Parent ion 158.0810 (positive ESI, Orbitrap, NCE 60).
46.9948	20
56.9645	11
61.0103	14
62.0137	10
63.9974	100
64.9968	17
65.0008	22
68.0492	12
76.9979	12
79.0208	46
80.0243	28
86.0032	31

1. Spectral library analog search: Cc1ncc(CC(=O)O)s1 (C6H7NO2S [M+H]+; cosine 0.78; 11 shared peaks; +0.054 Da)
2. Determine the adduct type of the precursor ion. [M+H]+
3. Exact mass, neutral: 157.0739
4. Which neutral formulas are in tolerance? C7H11NO3 (-1.1 ppm)
5. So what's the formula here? C7H11NO3
6. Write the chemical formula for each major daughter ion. 68.0492 C4H6N+
7. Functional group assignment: carboxylic acid, lactam
8. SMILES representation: O=C(O)CC1CCC(=O)NC1
